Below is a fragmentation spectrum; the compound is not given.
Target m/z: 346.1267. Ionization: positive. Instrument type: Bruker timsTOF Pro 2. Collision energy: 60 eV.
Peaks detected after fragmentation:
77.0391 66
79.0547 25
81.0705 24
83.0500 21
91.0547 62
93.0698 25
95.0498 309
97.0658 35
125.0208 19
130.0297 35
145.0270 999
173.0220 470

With [M+H]+ as the ion type, we get M = 346.1267 - 1.0073 = 345.1194.
For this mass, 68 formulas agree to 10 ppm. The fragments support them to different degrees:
C11H16FN7O5 -0.8 ppm, 100%
C16H18F3NO4 +1.8 ppm, 100%
C12H20N5O5P -2.3 ppm, 100%
C14H15N7O4 +2.5 ppm, 100%
The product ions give C16H18F3NO4 and C14H15N7O4 the same support; formula: C16H18F3NO4 (+1.8 ppm, RDBE 7).
Candidate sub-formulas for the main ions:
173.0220 C8H4F3O+, loss of C8H15NO3
145.0270 C7H4F3+, loss of C9H15NO4
97.0658 C6H9O+, loss of C10H10F3NO3
91.0547 C7H7+, loss of C9H12F3NO4
77.0391 C6H5+, loss of C10H14F3NO4; phenyl
Spectrum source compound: O=C(NCC(C(=O)O)C1CCOCC1)c1ccccc1C(F)(F)F, C16H18F3NO4.
